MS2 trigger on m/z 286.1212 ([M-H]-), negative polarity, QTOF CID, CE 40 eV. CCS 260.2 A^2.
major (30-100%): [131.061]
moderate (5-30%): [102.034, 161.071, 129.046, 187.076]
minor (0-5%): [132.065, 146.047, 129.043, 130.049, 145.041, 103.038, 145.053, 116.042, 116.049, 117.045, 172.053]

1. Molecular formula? C15H17N3O3
2. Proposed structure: Cn1nc(C(=O)NC(CC2CC2)C(=O)O)c2ccccc21
3. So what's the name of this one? 3-cyclopropyl-2-[(1-methyl-1H-indazol-3-yl)formamido]propanoic acid
